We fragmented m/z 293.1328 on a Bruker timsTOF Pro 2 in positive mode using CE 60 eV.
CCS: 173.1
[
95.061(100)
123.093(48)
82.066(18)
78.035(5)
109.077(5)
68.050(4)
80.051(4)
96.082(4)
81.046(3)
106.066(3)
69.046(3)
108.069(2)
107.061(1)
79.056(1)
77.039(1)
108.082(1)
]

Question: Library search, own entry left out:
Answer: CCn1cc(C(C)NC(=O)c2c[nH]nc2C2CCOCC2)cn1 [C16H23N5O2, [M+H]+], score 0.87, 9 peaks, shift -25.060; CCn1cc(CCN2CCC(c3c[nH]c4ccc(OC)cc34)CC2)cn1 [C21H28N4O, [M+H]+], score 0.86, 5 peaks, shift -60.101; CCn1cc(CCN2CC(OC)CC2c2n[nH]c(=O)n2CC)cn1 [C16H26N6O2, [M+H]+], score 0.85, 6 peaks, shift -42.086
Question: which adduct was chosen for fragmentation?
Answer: [M+H]+
Question: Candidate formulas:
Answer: C12H21FN2O3S (-0.6 ppm), C12H18F6O (-2.3 ppm), C15H20N2O2S (+3.3 ppm), C7H16F4N6O2 (-5.4 ppm); 31 CHNOPSFCl formulas within 10 ppm
Question: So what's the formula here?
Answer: C15H20N2O2S
Question: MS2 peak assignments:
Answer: 123.093 C7H11N2+, 109.077 C6H9N2+, 95.061 C5H7N2+, 80.051 C5H6N+, 78.035 C5H4N+
Question: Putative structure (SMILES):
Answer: CCn1cc(CCS(=O)(=O)c2ccc(C)c(C)c2)cn1
